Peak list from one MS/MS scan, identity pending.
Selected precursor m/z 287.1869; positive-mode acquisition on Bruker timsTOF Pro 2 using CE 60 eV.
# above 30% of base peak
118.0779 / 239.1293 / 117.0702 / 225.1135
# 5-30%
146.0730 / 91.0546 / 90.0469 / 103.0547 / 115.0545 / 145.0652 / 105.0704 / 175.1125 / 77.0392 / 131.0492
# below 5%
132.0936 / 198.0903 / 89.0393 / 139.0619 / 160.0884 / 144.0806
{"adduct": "[M+H]+", "neutral_mass": "286.1794", "fragments": "239.1293 C14H15N4+, 118.0779 C9H10+, 117.0702 C9H9+", "formula": "C16H22N4O", "smiles": "c1cc(C(C)(C)CC)ccc1C(=O)Nc1nc(C)n(C)n1"}
